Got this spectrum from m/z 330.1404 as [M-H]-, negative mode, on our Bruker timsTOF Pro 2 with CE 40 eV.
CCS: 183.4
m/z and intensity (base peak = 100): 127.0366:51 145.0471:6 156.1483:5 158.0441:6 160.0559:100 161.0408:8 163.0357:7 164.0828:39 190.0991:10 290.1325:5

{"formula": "C18H19F2N3O", "smiles": "Fc1cc(F)cc2c1CCCC2NC(=O)c1cn(C)nc1C1CC1", "name": "3-cyclopropyl-N-[(1R)-5,7-difluoro-1,2,3,4-tetrahydronaphthalen-1-yl]-1-methyl-1H-pyrazole-4-carboxamide"}
